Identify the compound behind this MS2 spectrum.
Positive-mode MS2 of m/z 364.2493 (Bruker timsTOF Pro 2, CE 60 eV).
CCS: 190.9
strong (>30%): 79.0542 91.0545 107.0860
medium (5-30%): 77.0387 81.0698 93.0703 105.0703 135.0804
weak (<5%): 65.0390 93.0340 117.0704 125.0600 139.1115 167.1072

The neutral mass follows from [M+H]+ as 364.2493 - 1.0073 = 363.2420 Da.
18 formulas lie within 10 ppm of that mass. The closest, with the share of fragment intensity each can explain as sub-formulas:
C22H29N5 -0.7 ppm, 92%
C21H33NO4 +2.9 ppm, 100%
C19H30FN5O -3.9 ppm, 98%
C21H34ClN3 -5.8 ppm, 94%
Fragments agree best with C21H33NO4, which has 6 rings plus double bonds and a +2.9 ppm error.
Fragments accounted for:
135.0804 C9H11O+, loss of C12H23NO3
107.0860 C8H11+, loss of C13H23NO4
105.0703 C8H9+, loss of C13H25NO4
93.0703 C7H9+, loss of C14H25NO4
93.0340 C6H5O+, loss of C15H29NO3
91.0545 C7H7+, loss of C14H27NO4
81.0698 C6H9+, loss of C15H25NO4
79.0542 C6H7+, loss of C15H27NO4
77.0387 C6H5+, loss of C15H29NO4
We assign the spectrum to methyl 4-{7,7-dimethyl-6-oxa-9-azaspiro[4.5]decane-9-carbonyl}bicyclo[2.2.2]octane-1-carboxylate, formula C21H33NO4, SMILES C1CC2(C(=O)N3CC(C)(C)OC4(CCCC4)C3)CCC1(C(=O)OC)CC2.
